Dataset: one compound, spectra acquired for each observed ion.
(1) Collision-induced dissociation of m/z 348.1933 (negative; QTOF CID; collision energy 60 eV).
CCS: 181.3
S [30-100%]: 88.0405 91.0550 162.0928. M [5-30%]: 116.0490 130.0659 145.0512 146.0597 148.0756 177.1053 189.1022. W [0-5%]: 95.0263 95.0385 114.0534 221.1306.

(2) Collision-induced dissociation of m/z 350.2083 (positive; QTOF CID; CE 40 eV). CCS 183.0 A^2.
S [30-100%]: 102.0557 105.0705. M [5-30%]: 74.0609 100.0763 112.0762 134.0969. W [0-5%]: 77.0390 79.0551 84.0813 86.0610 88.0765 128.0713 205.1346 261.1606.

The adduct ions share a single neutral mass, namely 349.2006 from 348.1933 as [M-H]-; 349.2010 from 350.2083 as [M+H]+.
Formula: C18H27N3O4
Fragments: from the [M+H]+ precursor, 112.0762 C6H10NO+; 105.0705 C8H9+; 102.0557 C4H8NO2+; 100.0763 C5H10NO+; 74.0609 C3H8NO+
Smiles: C1COC(CN(C)CC(=O)O)CN1CC(=O)NCc1cccc(C)c1
